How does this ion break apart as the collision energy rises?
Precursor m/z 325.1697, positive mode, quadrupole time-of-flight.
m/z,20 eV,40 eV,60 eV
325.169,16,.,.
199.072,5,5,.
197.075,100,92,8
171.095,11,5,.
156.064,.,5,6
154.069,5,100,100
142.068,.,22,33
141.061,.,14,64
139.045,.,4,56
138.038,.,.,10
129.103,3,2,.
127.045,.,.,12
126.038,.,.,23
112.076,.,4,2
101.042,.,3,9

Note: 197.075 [C9H13N2OS+] is the top peak at low CE, replaced by 154.069 [C8H12NS+] once the energy is high.
Q: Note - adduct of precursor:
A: [M+H]+
Q: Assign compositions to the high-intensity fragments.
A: 197.075 C9H13N2OS+; 171.095 C8H15N2S+; 154.069 C8H12NS+; 142.068 C7H12NS+; 141.061 C7H11NS+; 139.045 C7H9NS+; 138.038 C7H8NS+; 127.045 C6H9NS+
Q: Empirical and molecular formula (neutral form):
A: C15H24N4O2S
Q: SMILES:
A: CCc1nc(CCNC(=O)NC2CCC(=O)N(C)C2)sc1C
Q: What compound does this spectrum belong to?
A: 3-[2-(4-ethyl-5-methyl-1,3-thiazol-2-yl)ethyl]-1-(1-methyl-6-oxopiperidin-3-yl)urea
